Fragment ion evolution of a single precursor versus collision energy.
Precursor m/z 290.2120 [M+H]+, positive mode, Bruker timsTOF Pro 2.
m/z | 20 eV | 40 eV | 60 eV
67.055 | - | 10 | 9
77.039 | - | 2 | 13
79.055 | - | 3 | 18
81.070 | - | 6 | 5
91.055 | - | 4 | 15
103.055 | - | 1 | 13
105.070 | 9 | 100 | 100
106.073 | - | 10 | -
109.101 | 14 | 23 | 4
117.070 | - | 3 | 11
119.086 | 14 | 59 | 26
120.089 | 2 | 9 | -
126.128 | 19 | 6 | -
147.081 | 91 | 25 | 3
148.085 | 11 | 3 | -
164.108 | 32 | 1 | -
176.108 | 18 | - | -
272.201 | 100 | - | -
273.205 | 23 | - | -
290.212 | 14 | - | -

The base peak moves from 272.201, C18H26NO+, at the lowest energy to 105.070, C8H9+, at the highest.
Which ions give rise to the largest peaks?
272.201 C18H26NO+, 176.108 C11H14NO+, 164.108 C10H14NO+, 147.081 C10H11O+, 126.128 C8H16N+, 119.086 C9H11+, 117.070 C9H9+, 109.101 C8H13+
Elemental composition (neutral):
C18H27NO2
Structure, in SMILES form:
c1(CCC(=O)NCC2(C)CCCCC2O)ccc(C)cc1
Exam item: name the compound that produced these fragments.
N-[(2-hydroxy-1-methylcyclohexyl)methyl]-3-(4-methylphenyl)propanamide
